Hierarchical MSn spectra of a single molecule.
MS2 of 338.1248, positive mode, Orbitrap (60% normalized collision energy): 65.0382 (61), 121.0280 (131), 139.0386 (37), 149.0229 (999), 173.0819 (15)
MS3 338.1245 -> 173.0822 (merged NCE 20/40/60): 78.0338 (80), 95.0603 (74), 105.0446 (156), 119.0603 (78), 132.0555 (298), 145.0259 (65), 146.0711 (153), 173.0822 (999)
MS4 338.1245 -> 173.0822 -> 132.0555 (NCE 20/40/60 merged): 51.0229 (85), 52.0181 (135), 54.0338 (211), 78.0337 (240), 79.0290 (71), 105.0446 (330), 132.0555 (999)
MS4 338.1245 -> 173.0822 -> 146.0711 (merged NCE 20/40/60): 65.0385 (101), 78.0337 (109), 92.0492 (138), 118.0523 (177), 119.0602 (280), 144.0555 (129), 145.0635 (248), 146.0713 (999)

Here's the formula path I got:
C17H16N5O3+ -(C8H7NO3)-> C9H9N4+ -(C2H3N)-> C7H6N3+
C17H16N5O3+ -(C8H7NO3)-> C9H9N4+ -(CHN)-> C8H8N3+
1. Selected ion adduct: [M+H]+
2. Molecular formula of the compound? C17H15N5O3
3. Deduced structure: Cn1cc(-c2nccnc2CNC(=O)c2ccc3c(c2)OCO3)cn1
